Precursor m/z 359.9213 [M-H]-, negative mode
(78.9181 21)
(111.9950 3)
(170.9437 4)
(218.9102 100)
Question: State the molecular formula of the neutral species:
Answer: C11H9BrClN3O2S
Question: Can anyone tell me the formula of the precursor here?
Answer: C11H8BrClN3O2S-
Question: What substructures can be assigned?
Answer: sulfonamide, benzene ring, pyridine, aryl chloride, aryl bromide
Question: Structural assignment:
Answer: O=S(=O)(NNc1cccc(Cl)n1)c1ccc(Br)cc1
Question: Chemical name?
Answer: 4-bromo-N'-(6-chloro-2-pyridinyl)benzenesulfonohydrazide
Question: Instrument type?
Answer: Orbitrap ID-X
Question: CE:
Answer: 30% (normalized)
